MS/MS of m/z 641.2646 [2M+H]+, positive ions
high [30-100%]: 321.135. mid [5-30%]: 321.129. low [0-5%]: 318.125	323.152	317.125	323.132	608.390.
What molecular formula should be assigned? C18H16N4O2
Which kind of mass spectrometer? Bruker timsTOF Pro 2
Collision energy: 20 eV
CCS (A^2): 245.8
